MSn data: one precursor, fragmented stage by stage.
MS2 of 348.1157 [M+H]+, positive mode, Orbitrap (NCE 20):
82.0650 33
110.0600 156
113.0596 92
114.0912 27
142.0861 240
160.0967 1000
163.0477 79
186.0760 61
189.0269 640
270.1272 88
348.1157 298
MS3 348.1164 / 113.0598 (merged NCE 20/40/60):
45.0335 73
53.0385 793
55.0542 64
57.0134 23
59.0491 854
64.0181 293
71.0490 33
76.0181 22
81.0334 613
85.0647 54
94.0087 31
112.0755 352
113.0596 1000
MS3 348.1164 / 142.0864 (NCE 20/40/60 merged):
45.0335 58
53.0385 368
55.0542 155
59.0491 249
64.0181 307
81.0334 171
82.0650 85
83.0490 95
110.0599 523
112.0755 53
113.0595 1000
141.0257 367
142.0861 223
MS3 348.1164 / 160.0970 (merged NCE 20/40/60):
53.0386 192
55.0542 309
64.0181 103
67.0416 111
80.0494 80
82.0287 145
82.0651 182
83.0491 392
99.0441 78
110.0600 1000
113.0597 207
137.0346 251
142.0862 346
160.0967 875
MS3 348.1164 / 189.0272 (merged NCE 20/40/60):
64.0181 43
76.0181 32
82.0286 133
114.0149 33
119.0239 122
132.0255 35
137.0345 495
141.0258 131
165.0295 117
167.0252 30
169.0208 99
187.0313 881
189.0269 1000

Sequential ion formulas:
C14H17F3N3O4+, minus C8H8F3N3O2 gives C6H9O2+
C14H17F3N3O4+, minus C7H5F3N2O2 gives C7H12NO2+
C14H17F3N3O4+, minus C7H3F3N2O gives C7H14NO3+
C14H17F3N3O4+, minus C7H13NO3 gives C7H4F3N2O+
formula	C14H16F3N3O4
smiles	COCC1(C(=O)O)CCN(C(=O)Nc2ccc(C(F)(F)F)nc2)C1
